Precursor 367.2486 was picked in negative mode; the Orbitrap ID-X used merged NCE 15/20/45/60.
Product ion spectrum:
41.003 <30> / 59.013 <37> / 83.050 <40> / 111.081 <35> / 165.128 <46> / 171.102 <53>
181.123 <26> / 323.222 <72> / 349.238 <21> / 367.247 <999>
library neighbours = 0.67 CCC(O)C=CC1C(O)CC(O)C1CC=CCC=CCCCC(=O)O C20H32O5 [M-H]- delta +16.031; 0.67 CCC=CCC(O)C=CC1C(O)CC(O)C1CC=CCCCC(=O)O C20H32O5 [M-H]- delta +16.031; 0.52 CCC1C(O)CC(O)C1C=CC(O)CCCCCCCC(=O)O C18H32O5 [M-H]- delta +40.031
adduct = [M-H]-
formula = C21H36O5
smiles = C(=CCC1C(O)CC(O)C1C=CC(C)(O)CCCCC)CCCC(=O)O
name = Carboprost
